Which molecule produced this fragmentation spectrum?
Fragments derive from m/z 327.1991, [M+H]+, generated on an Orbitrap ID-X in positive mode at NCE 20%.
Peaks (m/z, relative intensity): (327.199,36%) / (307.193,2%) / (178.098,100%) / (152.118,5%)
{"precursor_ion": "C16H25F2N4O+", "formula": "C16H24F2N4O", "rdbe": "6", "smiles": "C(NC(=O)N1CCC(c2cnc[nH]2)CC1)C1CCCCC1(F)F"}
